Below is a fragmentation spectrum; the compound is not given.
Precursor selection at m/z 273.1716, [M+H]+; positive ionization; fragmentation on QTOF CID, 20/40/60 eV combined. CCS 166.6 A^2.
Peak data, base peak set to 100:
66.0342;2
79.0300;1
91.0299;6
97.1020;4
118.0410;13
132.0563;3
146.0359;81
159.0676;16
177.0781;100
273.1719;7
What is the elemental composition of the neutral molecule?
C15H20N4O
SMILES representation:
CC1CCCCC1N(C)C(=O)c1cn2cccnc2n1
